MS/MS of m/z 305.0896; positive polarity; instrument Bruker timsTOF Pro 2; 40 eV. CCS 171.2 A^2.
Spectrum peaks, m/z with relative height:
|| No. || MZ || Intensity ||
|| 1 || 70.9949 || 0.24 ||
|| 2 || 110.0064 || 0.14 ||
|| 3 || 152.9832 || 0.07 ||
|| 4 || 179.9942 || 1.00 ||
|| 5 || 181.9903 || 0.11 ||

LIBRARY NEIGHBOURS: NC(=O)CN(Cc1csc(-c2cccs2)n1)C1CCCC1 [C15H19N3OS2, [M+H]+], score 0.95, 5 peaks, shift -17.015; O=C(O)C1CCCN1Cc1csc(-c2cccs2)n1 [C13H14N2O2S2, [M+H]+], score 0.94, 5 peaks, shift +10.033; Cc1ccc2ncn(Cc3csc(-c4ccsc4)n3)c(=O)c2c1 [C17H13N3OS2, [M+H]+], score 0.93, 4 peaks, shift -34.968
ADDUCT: [M+H]+
CANDIDATE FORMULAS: C14H16N4S2 (+2.3 ppm), C10H16N4O5S (-6.0 ppm), C10H13F5N2O3 (-7.6 ppm); 63 CHNOPSFCl formulas within 10 ppm
FORMULA: C14H16N4S2
FRAGMENTS: 179.9942 C8H6NS2+; 110.0064 C5H4NS+
SMILES: n1(CCNCc2csc(-c3cccs3)n2)cc(C)cn1
